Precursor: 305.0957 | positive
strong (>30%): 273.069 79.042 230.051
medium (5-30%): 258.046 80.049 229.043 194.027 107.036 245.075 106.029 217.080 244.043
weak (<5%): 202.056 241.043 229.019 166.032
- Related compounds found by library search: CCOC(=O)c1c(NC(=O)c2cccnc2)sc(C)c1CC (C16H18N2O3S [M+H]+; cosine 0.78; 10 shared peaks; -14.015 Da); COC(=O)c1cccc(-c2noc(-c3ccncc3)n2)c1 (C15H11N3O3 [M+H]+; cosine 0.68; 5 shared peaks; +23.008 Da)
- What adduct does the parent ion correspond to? [M+H]+
- Which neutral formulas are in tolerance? C15H16N2O3S (+0.9 ppm), C12H23ClF2S2 (-4.5 ppm), C9H19Cl2FN4O2 (+5.0 ppm); 30 CHNOPSFCl formulas within 5 ppm
- Molecular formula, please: C15H16N2O3S
- What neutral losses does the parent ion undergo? CH4O (methanol) to 273.069
- Which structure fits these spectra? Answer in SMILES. CCc1c(C)sc(NC(=O)c2ccncc2)c1C(=O)OC
- Give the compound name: methyl 4-ethyl-2-(isonicotinoylamino)-5-methyl-3-thiophenecarboxylate
- Instrument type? Orbitrap ID-X
- Collision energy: NCE 60%
